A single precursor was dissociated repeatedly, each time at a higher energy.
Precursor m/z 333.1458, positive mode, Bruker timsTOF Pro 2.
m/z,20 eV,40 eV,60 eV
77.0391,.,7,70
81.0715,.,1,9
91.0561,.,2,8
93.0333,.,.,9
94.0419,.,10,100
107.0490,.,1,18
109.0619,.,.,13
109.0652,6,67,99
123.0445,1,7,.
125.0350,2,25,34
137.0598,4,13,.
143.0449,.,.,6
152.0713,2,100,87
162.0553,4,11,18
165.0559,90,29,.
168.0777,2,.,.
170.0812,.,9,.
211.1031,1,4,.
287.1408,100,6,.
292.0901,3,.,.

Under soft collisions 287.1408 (C16H19N2O3+) leads; under hard collisions 94.0419 (C6H6O+) leads.
Precursor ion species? [M+H]+. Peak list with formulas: 287.1408 C16H19N2O3+, 165.0559 C9H9O3+, 162.0553 C9H8NO2+, 152.0713 C8H10NO2+, 137.0598 C8H9O2+, 125.0350 C5H5N2O2+, 109.0652 C7H9O+, 107.0490 C7H7O+. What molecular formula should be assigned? C17H20N2O5. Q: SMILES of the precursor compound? COc1cccc(C(NC(=O)c2cc(C(C)(C)C)on2)C(=O)O)c1.
